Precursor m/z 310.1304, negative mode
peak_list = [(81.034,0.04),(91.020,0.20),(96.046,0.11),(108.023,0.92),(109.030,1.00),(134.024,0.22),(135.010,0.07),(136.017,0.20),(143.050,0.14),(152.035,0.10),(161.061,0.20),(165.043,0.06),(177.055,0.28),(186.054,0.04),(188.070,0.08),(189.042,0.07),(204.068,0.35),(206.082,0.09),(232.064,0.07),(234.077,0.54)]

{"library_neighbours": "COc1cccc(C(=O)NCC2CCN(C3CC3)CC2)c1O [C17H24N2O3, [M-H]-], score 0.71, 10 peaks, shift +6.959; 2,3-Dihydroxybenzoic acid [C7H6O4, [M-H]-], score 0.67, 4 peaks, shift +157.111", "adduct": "[M-H]-", "candidate_formulas": "C15H21NO6 (+2.5 ppm), C8H19ClFN9O (-2.7 ppm), C11H20F3N5S (-4.7 ppm), C16H22FNO2S (+6.9 ppm), C14H22N3O3P (-7.1 ppm); 25 CHNOPSFCl formulas within 10 ppm", "formula": "C15H21NO6", "fragments": "234.077 C12H12NO4-; 204.068 C11H10NO3-; 177.055 C10H9O3-; 134.024 C7H4NO2-; 109.030 C6H5O2-; 108.023 C6H4O2-; 96.046 C5H6NO-; 91.020 C6H3O-", "smiles": "COc1cccc(C(=O)NCC2(OCCO)CCOC2)c1O", "instrument": "Bruker timsTOF Pro 2", "collision_energy": "60 eV", "ccs": "170.7"}
